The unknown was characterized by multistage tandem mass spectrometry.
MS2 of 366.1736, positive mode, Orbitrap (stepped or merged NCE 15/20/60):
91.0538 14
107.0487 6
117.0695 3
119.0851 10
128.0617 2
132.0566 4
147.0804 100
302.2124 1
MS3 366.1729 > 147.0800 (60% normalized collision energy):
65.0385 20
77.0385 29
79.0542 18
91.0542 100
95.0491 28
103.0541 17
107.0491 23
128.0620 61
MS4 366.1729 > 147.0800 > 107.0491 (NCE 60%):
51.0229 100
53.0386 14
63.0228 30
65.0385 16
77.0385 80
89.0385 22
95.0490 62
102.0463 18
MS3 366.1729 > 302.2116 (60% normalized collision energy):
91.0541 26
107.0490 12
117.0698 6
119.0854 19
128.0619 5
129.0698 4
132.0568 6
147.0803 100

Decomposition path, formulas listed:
C19H28NO4S+ -(C9H17NO3S)-> C10H11O+ -(C3H4)-> C7H7O+
Adduct: [M+H]+
Formula: C19H27NO4S
Smiles: CCOC1CC2(CCN(S(=O)(=O)CCc3ccc4c(c3)CCO4)C2)C1
